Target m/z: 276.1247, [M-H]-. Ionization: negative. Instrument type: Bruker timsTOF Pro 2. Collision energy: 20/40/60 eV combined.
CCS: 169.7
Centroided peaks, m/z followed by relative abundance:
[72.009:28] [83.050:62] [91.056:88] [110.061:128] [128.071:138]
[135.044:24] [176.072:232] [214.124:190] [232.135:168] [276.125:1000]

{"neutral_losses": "CO2 (carbon dioxide) to 232.135", "formula": "C15H19NO4", "name": "4-{2-[(5-methyloxolan-2-yl)formamido]ethyl}benzoic acid", "smiles": "c1cc(C(=O)O)ccc1CCNC(=O)C1CCC(C)O1"}
